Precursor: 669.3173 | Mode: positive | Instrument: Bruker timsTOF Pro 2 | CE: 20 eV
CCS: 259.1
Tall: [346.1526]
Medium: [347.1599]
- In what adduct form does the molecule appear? [2M+Na]+
- Monoisotopic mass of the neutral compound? 323.1634
- State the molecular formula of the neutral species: C19H21N3O2
